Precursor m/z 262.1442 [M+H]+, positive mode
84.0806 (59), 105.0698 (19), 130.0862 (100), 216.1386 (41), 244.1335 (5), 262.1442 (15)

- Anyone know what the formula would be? C15H19NO3
- Identify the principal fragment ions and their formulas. 244.1335 C15H18NO2+; 216.1386 C14H18NO+; 130.0862 C6H12NO2+; 105.0698 C8H9+; 84.0806 C5H10N+
- Give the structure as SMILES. Cc1cccc(CC(=O)NC2(C(=O)O)CCCC2)c1
- MS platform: Orbitrap ID-X
- Energy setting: 15% (normalized)
